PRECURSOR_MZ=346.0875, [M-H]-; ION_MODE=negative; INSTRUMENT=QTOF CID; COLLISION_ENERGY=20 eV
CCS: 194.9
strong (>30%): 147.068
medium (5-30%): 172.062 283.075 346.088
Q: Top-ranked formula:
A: C16H15ClFN5O
Q: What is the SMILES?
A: Cc1cc2nccc(NC(=O)NC(C)c3c(F)cccc3Cl)n2n1
Q: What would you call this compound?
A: 1-[1-(2-chloro-6-fluorophenyl)ethyl]-3-{2-methylpyrazolo[1,5-a]pyrimidin-7-yl}urea
